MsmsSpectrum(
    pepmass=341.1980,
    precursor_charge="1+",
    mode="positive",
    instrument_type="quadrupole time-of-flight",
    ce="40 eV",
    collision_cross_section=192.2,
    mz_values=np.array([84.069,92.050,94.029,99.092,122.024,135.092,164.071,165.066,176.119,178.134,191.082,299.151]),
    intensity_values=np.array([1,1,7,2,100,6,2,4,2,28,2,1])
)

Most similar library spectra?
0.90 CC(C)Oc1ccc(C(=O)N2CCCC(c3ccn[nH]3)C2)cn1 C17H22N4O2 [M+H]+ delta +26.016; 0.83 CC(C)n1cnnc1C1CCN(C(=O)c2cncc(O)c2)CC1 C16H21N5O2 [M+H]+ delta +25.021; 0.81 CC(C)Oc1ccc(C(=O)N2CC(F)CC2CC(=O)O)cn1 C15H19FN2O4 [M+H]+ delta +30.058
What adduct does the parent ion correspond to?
[M+H]+
Computed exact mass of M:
340.1899
Deduce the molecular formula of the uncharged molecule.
C19H24N4O2
Major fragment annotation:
178.134 C10H16N3+; 165.066 C8H9N2O2+; 135.092 C8H11N2+; 122.024 C6H4NO2+; 94.029 C5H4NO+
Putative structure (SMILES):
CC(C)Oc1ccc(C(=O)N2CCN(Cc3ccccn3)CC2)cn1
